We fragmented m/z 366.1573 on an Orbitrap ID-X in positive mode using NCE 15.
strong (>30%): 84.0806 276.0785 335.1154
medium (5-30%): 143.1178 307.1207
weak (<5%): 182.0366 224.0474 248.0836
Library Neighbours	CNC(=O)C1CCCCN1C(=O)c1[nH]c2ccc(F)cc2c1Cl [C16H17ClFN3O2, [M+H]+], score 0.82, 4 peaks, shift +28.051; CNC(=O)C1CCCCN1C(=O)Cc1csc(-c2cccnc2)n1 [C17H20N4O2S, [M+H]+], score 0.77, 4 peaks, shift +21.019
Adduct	[M+H]+
Candidate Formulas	C16H20FN5O4 (+0.2 ppm), C18H24ClN3O3 (-1.6 ppm), C18H27Cl2F2N (+3.2 ppm), C13H27ClF3N3OS (-4.2 ppm), C13H26F3NO5S (+4.5 ppm); 36 CHNOPSFCl formulas within 5 ppm
Formula	C18H24ClN3O3
Fragments	335.1154 C17H20ClN2O3+, 307.1207 C16H20ClN2O2+, 276.0785 C15H15ClNO2+, 143.1178 C7H15N2O+, 84.0806 C5H10N+
Groups	amide, benzene ring, aryl chloride
Smiles	CNC(=O)C1(NC(=O)CC(NC(C)=O)c2ccc(Cl)cc2)CCCC1
